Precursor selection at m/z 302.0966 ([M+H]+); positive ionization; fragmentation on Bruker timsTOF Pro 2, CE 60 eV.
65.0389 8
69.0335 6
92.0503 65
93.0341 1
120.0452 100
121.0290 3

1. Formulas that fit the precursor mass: C8H15N9S2 (+0.5 ppm), C15H15N3O2S (+2.7 ppm), C7H11F4N7O2 (-5.7 ppm); 42 CHNOPSFCl formulas within 10 ppm
2. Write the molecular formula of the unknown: C15H15N3O2S
3. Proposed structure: Cc1cnc(NC(=O)c2ccc(NC(=O)C3CC3)cc2)s1
